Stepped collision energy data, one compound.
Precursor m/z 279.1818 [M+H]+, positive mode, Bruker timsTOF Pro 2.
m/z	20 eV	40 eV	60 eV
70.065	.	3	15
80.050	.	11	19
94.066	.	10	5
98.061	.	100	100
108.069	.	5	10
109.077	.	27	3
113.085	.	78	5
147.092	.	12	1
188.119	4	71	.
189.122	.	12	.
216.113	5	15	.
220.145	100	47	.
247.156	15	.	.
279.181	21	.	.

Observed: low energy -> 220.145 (C12H18N3O+) base peak; high energy -> 98.061 (C5H8NO+) base peak.
Question: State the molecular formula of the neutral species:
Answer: C14H22N4O2
Question: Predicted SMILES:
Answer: CNC(=O)C1(COC)CCCN1Cc1ncc(C)cn1
